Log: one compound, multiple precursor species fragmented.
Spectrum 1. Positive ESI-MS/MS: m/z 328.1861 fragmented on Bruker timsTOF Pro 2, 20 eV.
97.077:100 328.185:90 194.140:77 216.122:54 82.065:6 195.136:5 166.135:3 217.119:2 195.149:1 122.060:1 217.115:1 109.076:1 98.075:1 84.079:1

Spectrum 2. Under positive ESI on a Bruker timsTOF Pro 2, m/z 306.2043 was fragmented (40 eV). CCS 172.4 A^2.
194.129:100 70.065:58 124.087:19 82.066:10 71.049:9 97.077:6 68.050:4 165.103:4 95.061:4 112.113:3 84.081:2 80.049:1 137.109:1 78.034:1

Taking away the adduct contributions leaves 305.1969 from 328.1861 as [M+Na]+; 305.1970 from 306.2043 as [M+H]+.
Question: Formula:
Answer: C14H23N7O
Question: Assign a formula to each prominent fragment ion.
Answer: from the [M+H]+ precursor, 194.129 C10H16N3O+, 124.087 C6H10N3+, 97.077 C5H9N2+, 82.066 C5H8N+, 70.065 C4H8N+
Question: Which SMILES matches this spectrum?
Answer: CCCn1nnnc1CN1CCCC1c1noc(C(C)C)n1
